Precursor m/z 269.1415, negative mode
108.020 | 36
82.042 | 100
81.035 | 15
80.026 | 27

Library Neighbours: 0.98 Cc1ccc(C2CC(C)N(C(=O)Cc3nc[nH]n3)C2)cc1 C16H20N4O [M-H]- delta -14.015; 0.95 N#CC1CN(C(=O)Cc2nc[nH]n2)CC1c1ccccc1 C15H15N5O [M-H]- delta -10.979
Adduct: [M-H]-
Formula: C15H18N4O
Precursor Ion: C15H17N4O-
Fragments: 108.020 C4H2N3O-, 82.042 C3H4N3-, 81.035 C5H5O-, 80.026 C3H2N3-
Smiles: CC1CC(c2ccccc2)CN1C(=O)Cc1nc[nH]n1
Instrument: Bruker timsTOF Pro 2
Collision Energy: 60 eV
Ccs: 166.3
